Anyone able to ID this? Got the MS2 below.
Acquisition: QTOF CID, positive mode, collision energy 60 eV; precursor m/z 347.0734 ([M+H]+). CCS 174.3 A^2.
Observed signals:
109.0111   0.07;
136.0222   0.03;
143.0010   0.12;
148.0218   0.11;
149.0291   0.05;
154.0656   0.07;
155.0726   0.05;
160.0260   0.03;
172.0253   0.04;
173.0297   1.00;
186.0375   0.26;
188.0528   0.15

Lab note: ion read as [M+H]+, so M = 347.0734 - 1.0073 = 346.0661 Da.
Taking C16H15ClN4OS from the 119 candidates at 10 ppm (+1.8 ppm error, RDBE 11).
Fragments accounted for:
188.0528 C11H10NS+, loss of C5H6ClN3O
186.0375 C11H8NS+, loss of C5H8ClN3O
173.0297 C10H7NS+, loss of C6H9ClN3O
149.0291 C8H7NS+, loss of C8H9ClN3O
148.0218 C8H6NS+, loss of C8H10ClN3O
143.0010 C5H4ClN2O+, loss of C11H12N2S
These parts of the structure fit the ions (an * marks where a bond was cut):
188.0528 *CCCC(*)c1nc2ccccc2s1
186.0375 *CCCC(*)c1nc2ccccc2s1
173.0297 *CCC(*)c1nc2ccccc2s1
149.0291 *C(*)c1nc2ccccc2s1
Verdict: COc1ncc(Cl)c(N2CCCC2c2nc3ccccc3s2)n1 (formula C16H15ClN4OS).
